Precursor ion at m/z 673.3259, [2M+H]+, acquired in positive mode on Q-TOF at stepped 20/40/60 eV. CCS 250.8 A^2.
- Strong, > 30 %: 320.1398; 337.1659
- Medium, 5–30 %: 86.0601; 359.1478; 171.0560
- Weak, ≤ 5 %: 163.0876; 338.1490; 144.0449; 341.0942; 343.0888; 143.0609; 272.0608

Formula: C19H20N4O2
Smiles: Cc1ccccc1Cc1nnc(CNc2cc(C(N)=O)ccc2C)o1
